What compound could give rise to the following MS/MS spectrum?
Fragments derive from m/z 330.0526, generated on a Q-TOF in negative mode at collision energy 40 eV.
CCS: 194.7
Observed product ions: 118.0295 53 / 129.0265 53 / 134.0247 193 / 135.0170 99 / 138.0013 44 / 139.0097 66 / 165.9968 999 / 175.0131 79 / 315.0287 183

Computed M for [M-H]-: 330.0526 + 1.0073 = 331.0599
Only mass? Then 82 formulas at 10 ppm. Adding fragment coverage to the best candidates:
C11H9N9O2S -0.3 ppm, 100%
C11H14F4NO4P +0.7 ppm, 100%
C13H12F3N3O2S -1.1 ppm, 100%
C10H10F5N3O4 +2.2 ppm, 100%
C10H13N5O6S +3.7 ppm, 100%
Equally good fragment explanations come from C13H12F3N3O2S and C11H9N9O2S. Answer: C13H12F3N3O2S, with -1.1 ppm error and RDBE 8.
Explaining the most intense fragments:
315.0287 C12H8F3N3O2S-, loss of a methyl radical (CH3)
175.0131 C6H2F3N2O-, loss of C7H9NOS
165.9968 C7H4NO2S-, loss of C6H7F3N2
139.0097 C6HF2N2-, loss of C7H10FNO2S
135.0170 C4H2F3N2-, loss of C9H9NO2S
Substructure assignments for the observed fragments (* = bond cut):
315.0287 *S(=O)c1cccc(NC(=O)Cn2ccc(C(F)(F)F)n2)c1
175.0131 *C(=O)Cn1ccc(C(F)(F)F)n1
165.9968 *C(=O)Nc1cccc(S(*)=O)c1
135.0170 *n1ccc(C(F)(F)F)n1
All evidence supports C13H12F3N3O2S with the connectivity CS(=O)c1cccc(NC(=O)Cn2ccc(C(F)(F)F)n2)c1.
